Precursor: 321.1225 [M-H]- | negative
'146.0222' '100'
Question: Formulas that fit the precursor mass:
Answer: C12H23N2O6P (+1.3 ppm), C17H17F3N2O (+1.5 ppm), C15H22F3O2P (-3.6 ppm), C11H22N4O5S (-4.1 ppm), C14H26O4S2 (+7.8 ppm); 48 CHNOPSFCl formulas within 10 ppm
Question: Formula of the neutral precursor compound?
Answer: C17H17F3N2O
Question: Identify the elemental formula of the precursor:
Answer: C17H16F3N2O-
Question: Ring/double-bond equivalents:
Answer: 9
Question: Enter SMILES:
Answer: Cc1cccc(C)c1CCNC(=O)c1cccnc1C(F)(F)F
Question: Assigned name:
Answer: N-[2-(2,6-dimethylphenyl)ethyl]-2-(trifluoromethyl)pyridine-3-carboxamide
Question: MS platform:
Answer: Bruker timsTOF Pro 2
Question: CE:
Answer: 40 eV
Question: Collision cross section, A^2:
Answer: 174.0
